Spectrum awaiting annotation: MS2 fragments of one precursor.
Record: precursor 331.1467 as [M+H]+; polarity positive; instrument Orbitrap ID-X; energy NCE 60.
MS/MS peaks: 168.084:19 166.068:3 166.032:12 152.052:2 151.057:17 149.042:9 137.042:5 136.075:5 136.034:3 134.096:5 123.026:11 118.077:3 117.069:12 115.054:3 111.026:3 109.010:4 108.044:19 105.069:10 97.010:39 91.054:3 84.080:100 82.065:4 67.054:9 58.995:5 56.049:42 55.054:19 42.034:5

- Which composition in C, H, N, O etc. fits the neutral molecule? C18H22N2O2S
- SMILES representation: CCOc1ccc(NC(=O)N2CCC(c3cccs3)CC2)cc1
